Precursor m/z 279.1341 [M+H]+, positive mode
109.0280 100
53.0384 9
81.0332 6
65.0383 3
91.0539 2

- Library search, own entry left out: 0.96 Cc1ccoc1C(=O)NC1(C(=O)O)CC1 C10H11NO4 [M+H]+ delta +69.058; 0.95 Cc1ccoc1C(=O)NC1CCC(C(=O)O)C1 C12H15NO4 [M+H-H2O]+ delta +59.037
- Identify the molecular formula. C14H18N2O4
- Peak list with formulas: 109.0280 C6H5O2+; 81.0332 C5H5O+; 53.0384 C4H5+
- Identify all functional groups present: amide; imide; furan
- What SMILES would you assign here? CCCN(C(=O)c1occc1C)C1CC(=O)N(C)C1=O
- MS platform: Orbitrap ID-X
- Collision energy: NCE 60
